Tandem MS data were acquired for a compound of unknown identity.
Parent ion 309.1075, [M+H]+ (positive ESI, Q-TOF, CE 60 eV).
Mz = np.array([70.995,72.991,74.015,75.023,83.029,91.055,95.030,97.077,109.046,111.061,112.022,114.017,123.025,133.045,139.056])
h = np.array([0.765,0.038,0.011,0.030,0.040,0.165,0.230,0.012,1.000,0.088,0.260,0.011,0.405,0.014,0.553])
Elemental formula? C15H17FN2O2S. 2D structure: COC(=O)C(c1ccc(F)cc1)N(C)Cc1csc(C)n1.
